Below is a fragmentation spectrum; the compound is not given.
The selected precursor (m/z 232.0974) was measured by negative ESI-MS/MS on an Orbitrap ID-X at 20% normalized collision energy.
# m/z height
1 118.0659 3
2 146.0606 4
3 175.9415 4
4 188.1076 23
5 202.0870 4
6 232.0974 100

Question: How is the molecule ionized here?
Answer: [M-H]-
Question: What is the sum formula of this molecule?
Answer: C13H15NO3
Question: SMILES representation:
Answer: N1(C(C)c2ccccc2)CC(C(=O)O)CC1=O
